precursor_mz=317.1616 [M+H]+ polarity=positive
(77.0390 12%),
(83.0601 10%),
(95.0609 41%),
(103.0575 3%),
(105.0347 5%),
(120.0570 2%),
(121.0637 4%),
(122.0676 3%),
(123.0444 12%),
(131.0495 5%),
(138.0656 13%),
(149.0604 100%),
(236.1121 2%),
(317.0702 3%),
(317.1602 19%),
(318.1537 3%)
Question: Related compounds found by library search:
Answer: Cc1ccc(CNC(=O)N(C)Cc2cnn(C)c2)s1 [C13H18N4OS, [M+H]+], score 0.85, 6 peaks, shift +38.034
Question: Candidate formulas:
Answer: C16H20N4O3 (+2.5 ppm), C16H28O2S2 (+4.0 ppm), C12H26ClFN2O4 (-6.9 ppm); 36 CHNOPSFCl formulas within 10 ppm
Question: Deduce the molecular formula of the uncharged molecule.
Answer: C16H20N4O3
Question: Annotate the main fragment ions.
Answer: 149.0604 C9H9O2+; 138.0656 C6H8N3O+; 95.0609 C5H7N2+
Question: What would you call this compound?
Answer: 1-[(2,3-dihydro-1,4-benzodioxin-6-yl)methyl]-3-methyl-3-[(1-methyl-1H-pyrazol-4-yl)methyl]urea
Question: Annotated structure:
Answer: CN(Cc1cnn(C)c1)C(=O)NCc1ccc2c(c1)OCCO2
Question: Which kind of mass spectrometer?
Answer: Bruker timsTOF Pro 2
Question: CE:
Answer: stepped 20/40/60 eV
Question: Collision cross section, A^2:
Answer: 173.2
